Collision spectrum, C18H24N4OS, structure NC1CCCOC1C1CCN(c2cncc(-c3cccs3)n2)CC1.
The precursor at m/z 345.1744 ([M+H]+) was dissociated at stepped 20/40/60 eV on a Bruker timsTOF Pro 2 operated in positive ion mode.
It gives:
134.007 9
161.018 10 C8H5N2S+
163.033 6 C8H7N2S+
190.044 26 C9H8N3S+
204.060 8 C10H10N3S+
242.075 29 C13H12N3S+
328.149 32 C18H22N3OS+
345.175 100 C18H25N4OS+
